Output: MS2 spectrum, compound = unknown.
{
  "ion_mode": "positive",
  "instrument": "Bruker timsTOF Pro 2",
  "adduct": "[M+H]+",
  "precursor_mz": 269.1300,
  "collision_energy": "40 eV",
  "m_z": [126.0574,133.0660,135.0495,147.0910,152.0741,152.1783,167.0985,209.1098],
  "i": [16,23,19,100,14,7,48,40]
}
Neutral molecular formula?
C13H17FN2O3
In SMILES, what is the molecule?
O(C)C(=O)C(CC)Nc1ccc(F)c(NC(C)=O)c1
